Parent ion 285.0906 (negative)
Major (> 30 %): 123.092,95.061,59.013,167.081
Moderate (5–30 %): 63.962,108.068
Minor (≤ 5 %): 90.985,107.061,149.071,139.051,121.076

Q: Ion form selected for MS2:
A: [M-H]-
Q: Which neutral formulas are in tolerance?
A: C12H18N2O4S (-3.0 ppm), C13H19O5P (+3.0 ppm), C18H13F3 (+3.3 ppm); 21 CHNOPSFCl formulas within 5 ppm
Q: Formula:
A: C12H18N2O4S
Q: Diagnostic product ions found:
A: 59.013 = acetate or sugar cross-ring ion
Q: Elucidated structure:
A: Cc1nn(C2CCS(=O)(=O)C2)c(C)c1CCC(=O)O
Q: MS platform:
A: Orbitrap ID-X
Q: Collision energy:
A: NCE 60
